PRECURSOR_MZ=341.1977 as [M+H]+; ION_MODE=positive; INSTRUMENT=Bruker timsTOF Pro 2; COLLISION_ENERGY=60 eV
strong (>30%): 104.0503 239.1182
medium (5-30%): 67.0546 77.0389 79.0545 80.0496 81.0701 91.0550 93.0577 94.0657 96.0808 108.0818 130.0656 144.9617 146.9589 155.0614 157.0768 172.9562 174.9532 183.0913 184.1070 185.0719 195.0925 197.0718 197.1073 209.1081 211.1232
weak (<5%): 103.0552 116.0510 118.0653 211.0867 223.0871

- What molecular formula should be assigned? C19H24N4O2
- Functional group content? amide, benzene ring, imidazole
- 2D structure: c1cccc(-c2nc(C(=O)NCC(=O)NCC)c3n2CCCCC3)c1
